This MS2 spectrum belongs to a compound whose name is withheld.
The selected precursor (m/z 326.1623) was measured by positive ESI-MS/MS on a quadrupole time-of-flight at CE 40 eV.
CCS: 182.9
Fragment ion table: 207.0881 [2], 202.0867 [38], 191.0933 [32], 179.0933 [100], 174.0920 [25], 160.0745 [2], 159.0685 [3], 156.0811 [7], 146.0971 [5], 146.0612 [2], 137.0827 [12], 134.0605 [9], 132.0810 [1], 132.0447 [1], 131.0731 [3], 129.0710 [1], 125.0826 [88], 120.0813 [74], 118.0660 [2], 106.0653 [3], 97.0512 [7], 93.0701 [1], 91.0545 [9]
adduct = [M+H]+
precursor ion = C17H20N5O2+
fragments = 202.0867 C12H12NO2+, 191.0933 C9H11N4O+, 179.0933 C8H11N4O+, 174.0920 C11H12NO+, 137.0827 C6H9N4+, 134.0605 C8H8NO+, 125.0826 C5H9N4+, 120.0813 C8H10N+
formula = C17H19N5O2
rdbe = 11
smiles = Cc1cccc(N2CC(C(=O)N3CCCn4ncnc43)CC2=O)c1
